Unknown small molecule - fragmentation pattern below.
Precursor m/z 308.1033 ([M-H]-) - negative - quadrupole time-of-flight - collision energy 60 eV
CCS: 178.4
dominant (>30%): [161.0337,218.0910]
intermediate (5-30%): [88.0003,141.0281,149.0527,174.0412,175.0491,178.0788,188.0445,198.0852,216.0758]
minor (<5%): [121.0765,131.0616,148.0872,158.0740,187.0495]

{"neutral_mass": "309.1100", "precursor_ion": "C12H14F4N3O2-", "fragments": "218.0910 C9H11F3N3-; 178.0788 C9H9FN3-; 161.0337 C6H4F3N2-", "formula": "C12H15F4N3O2", "rdbe": "5", "groups": "carbamate; piperidine; imidazole; trifluoromethyl", "smiles": "O=C(OCCF)N1CCC(c2ncc(C(F)(F)F)[nH]2)CC1"}
